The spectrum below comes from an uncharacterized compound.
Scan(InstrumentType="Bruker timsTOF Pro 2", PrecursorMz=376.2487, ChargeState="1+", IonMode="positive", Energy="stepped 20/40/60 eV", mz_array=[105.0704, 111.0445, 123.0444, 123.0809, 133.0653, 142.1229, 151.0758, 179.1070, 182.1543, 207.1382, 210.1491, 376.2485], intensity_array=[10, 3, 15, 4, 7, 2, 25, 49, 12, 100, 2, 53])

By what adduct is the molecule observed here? [M+H]+. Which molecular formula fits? C22H33NO4. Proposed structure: CCOc1ccc(C(C)(C)C(=O)N2CCC3(CCCOC3)C2)cc1OCC.
